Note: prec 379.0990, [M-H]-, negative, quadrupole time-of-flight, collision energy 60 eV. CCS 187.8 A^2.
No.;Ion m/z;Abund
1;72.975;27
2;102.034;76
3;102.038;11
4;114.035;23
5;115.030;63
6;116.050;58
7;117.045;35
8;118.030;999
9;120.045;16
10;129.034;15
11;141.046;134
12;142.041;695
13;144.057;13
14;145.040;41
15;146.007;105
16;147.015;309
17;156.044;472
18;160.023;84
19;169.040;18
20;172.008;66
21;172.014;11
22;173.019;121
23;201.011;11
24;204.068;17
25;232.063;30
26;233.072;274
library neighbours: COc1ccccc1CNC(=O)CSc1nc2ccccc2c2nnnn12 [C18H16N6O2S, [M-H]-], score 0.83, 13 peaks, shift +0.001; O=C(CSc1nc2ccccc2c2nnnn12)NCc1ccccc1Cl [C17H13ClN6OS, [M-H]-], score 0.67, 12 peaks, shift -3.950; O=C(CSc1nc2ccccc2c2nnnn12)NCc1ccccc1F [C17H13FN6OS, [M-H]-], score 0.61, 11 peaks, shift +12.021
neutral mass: 380.1055
formula: C18H16N6O2S
groups: amide, methoxy, thioether, benzene ring, pyrimidine
smiles: c12nnnn1c(SCC(=O)NCc1ccc(OC)cc1)nc1ccccc12
